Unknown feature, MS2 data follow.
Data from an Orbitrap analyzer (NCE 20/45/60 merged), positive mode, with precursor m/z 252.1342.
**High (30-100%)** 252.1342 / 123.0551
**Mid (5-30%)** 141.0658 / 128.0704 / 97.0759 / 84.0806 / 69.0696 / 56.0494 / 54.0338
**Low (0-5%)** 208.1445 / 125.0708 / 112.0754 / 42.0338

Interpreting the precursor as [M+H]+ gives M = 252.1342 - 1.0073, i.e. 251.1269 Da.
Of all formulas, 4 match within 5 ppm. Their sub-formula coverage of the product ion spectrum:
C12H17N3O3 -0.3 ppm, 100%
C7H18ClN7O +3.1 ppm, 43%
C9H18FN3O4 -4.8 ppm, 50%
Top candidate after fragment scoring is C12H17N3O3 at -0.3 ppm with RDBE 6.
Proposed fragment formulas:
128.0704 C6H10NO2+, loss of C6H8N2O
123.0551 C6H7N2O+, loss of C6H11NO2
97.0759 C5H9N2+, loss of C7H9NO3
84.0806 C5H10N+, loss of C7H8N2O3; tetrahydropyridinium (piperidine type)
69.0696 C5H9+, loss of C7H9N3O3
56.0494 C3H6N+, loss of C9H12N2O3
54.0338 C3H4N+, loss of C9H14N2O3
Observed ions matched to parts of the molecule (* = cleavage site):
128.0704 *N1CCCCC1C(=O)O
123.0551 *C(=O)c1cc(C)nn1C
97.0759 *c1cc(C)nn1C
84.0806 *C1CCCCN1*
Identified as C1(C(=O)O)CCCCN1C(=O)c1cc(C)nn1C (molecular formula C12H17N3O3).
